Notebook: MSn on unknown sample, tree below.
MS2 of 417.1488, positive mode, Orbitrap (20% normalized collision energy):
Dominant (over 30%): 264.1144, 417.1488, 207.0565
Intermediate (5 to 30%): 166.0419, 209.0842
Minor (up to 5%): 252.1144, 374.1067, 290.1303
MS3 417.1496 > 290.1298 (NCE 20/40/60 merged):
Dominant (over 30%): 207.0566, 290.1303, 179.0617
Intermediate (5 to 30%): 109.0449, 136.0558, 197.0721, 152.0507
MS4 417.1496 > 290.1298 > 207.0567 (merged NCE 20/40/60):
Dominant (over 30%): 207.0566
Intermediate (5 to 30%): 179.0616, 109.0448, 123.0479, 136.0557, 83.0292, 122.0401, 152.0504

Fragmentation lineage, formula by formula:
C21H23ClFN4O2+ -(C6H6ClN)-> C15H17FN3O2+ -(C5H9N)-> C10H8FN2O2+
1. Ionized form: [M+H]+
2. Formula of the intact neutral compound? C21H22ClFN4O2
3. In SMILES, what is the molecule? O=C(c1cc(N2CCNC2=O)ccc1F)N1CCCN(c2ccccc2Cl)CC1
